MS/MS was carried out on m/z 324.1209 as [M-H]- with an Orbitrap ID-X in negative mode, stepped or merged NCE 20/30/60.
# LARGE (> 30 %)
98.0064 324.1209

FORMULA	C15H23N3OS2
FRAGMENTS	98.0064 C4H4NS-
GROUPS	tertiary amine; urea; thioether; piperidine; thiophene
SMILES	O=C(NCC1CCN(C2CCSC2)CC1)Nc1cccs1
